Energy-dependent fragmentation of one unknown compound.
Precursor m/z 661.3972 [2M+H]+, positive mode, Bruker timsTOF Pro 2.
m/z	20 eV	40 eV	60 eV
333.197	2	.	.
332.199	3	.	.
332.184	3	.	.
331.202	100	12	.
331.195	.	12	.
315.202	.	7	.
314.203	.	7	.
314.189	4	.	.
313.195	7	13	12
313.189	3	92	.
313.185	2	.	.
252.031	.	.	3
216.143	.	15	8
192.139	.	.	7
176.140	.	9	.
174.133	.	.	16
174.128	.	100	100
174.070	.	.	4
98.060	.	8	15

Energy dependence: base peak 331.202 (C19H27N2O3+) at low CE -> 174.128 (C12H16N+) at high CE.
- What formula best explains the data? C19H26N2O3
- SMILES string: N1(C(=O)CC2CCCC(=O)N2)CCC(c2ccccc2CO)CC1
